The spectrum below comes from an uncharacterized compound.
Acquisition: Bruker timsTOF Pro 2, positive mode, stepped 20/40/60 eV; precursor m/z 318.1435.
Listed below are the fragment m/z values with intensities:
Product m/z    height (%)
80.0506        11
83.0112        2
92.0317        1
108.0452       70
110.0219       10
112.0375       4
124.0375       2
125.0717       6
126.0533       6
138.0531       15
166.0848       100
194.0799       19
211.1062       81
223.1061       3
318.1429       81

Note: [M+H]+ assumed; M = 318.1435 - 1.0073 = 317.1362 Da.
40 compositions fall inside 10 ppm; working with C14H18F3N3O2 (+3.5 ppm; RDBE 6).
Can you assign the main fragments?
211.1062 C8H14F3N2O+, loss of C6H5NO
194.0799 C8H11F3NO+, loss of C6H8N2O
166.0848 C7H11F3N+, loss of C7H8N2O2
138.0531 C5H7F3N+, loss of C9H12N2O2
126.0533 C4H7F3N+, loss of C10H12N2O2
112.0375 C3H5F3N+, loss of C11H14N2O2
110.0219 C3H3F3N+, loss of C11H16N2O2
Which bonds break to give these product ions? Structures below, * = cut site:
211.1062 *NC(=O)C1CCCN(CC(F)(F)F)C1
194.0799 *C(=O)C1CCCN(CC(F)(F)F)C1
166.0848 *C1CCCN(CC(F)(F)F)C1
The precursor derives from N-[(6-hydroxypyridin-3-yl)methyl]-1-(2,2,2-trifluoroethyl)piperidine-3-carboxamide (C14H18F3N3O2), SMILES O=C(NCc1ccc(O)nc1)C1CCCN(CC(F)(F)F)C1.
